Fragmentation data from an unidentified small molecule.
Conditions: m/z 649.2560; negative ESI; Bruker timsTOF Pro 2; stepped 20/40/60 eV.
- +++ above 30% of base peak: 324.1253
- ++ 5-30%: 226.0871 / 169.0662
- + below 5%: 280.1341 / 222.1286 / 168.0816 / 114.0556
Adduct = [2M-H]-
Formula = C19H19NO4
Smiles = O=C(O)C1CCN(C(=O)COc2ccccc2-c2ccccc2)C1
Name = 1-(2-{[1,1'-biphenyl]-2-yloxy}acetyl)pyrrolidine-3-carboxylic acid
